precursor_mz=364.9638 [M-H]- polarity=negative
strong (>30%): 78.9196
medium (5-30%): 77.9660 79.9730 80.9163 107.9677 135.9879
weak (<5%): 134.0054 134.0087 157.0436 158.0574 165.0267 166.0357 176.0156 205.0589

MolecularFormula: C11H15BrN2O3S2
Marker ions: 78.9196 = bromide
What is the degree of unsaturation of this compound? 5
Structure, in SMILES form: C=C(C)CN(CC)C(=O)c1cc(S(N)(=O)=O)c(Br)s1
MS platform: Bruker timsTOF Pro 2
Which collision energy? 60 eV
CCS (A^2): 174.2
